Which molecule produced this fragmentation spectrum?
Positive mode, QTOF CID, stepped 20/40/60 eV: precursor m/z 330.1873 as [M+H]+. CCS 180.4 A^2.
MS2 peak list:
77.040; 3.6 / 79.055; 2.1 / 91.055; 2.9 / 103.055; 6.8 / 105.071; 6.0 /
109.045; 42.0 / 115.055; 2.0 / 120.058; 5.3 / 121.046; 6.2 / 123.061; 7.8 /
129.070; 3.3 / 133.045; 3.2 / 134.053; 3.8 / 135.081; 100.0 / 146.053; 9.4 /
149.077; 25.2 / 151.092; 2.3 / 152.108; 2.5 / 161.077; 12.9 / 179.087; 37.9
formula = C20H24FNO2
smiles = COc1cc(CNC2(c3cccc(F)c3)CCOCC2)ccc1C
